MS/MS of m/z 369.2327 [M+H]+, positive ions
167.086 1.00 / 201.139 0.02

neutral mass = 368.2252
candidate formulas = C26H28N2 (+0.5 ppm), C15H33FN4O3S (-0.9 ppm), C16H26F2N8 (+1.6 ppm), C23H29FN2O (-2.6 ppm), C17H37ClN2O2S (-2.7 ppm); 18 CHNOPSFCl formulas within 5 ppm
formula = C26H28N2
precursor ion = C26H29N2+
rdbe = 14
class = Benzene and substituted derivatives / Diphenylmethanes
name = cinnarizine
smiles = C(=Cc1ccccc1)CN1CCN(C(c2ccccc2)c2ccccc2)CC1
instrument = Orbitrap ID-X
collision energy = NCE 20%
